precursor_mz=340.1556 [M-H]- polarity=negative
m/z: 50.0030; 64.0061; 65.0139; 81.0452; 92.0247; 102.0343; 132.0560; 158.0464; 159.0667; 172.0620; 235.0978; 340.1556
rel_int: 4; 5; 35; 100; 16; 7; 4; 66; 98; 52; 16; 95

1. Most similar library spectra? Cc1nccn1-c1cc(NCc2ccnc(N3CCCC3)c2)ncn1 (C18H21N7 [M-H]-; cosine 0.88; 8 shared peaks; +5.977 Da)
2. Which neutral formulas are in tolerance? C10H21F2N7O4 (+1.7 ppm), C13H29ClN3O3P (-1.8 ppm), C14H29Cl2N3O2 (-2.4 ppm), C21H19N5 (-3.4 ppm), C15H23F4NO3 (+4.3 ppm); 20 CHNOPSFCl formulas within 5 ppm
3. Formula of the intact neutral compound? C21H19N5
4. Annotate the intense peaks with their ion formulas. 235.0978 C14H11N4-; 172.0620 C8H6N5-; 159.0667 C8H7N4-; 158.0464 C7H4N5-; 102.0343 C7H4N-; 92.0247 C4H2N3-; 81.0452 C4H5N2-; 65.0139 C3HN2-
5. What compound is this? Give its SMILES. Cc1nccn1-c1cc(NC(c2ccccc2)c2ccccc2)ncn1
6. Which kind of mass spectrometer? Orbitrap ID-X
7. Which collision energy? NCE 45%
